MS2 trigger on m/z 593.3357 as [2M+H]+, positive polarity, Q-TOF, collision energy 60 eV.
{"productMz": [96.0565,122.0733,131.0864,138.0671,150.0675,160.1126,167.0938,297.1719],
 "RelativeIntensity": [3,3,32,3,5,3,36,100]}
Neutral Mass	296.1637
Formula	C17H20N4O
Fragments	297.1719 C17H21N4O+, 167.0938 C7H11N4O+, 131.0864 C10H11+
Groups	amide, benzene ring
Name	N-(2-methyl-2,3-dihydro-1H-inden-2-yl)-5H,6H,7H,8H-[1,2,4]triazolo[4,3-a]pyridine-6-carboxamide
Smiles	CC1(NC(=O)C2CCc3nncn3C2)Cc2ccccc2C1
